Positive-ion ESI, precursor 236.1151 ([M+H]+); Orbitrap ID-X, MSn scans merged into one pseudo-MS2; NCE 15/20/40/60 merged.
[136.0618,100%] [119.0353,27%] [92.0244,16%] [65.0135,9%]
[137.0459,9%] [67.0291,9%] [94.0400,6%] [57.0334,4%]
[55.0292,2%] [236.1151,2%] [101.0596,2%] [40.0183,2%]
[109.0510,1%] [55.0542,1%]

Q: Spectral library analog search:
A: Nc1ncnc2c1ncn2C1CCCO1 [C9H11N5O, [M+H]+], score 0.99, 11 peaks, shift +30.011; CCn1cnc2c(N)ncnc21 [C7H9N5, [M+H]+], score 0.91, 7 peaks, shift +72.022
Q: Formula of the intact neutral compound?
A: C10H13N5O2
Q: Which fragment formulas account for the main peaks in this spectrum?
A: 136.0618 C5H6N5+; 119.0353 C5H3N4+; 57.0334 C3H5O+
Q: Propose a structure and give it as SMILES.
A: CC1OC(n2cnc3c(N)ncnc32)CC1O
Q: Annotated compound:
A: 2',5'-Dideoxyadenosine
